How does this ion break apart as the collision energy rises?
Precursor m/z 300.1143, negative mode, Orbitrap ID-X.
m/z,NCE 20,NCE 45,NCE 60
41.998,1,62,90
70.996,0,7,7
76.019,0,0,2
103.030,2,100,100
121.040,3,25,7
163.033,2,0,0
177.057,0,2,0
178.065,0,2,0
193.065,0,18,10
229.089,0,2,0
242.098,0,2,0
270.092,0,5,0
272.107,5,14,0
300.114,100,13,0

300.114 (C19H14N3O-) rules the low-energy spectrum, and 103.030 (C6H3N2-) rules the high-energy one.
Which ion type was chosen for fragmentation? [M-H]-. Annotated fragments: 121.040 C6H5N2O-; 103.030 C6H3N2-; 41.998 CNO-. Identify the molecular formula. C19H15N3O. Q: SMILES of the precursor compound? c1ccncc1C(=O)NN=Cc1ccc2c3c(cccc13)CC2.
